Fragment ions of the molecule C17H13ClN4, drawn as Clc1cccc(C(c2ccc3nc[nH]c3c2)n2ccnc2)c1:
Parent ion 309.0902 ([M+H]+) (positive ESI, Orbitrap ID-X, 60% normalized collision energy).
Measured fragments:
Low	240.045 [C14H9ClN2+], 152.062
Mid	241.053 [C14H10ClN2+], 179.073
High	206.084 [C14H10N2+], 205.076 [C14H9N2+]
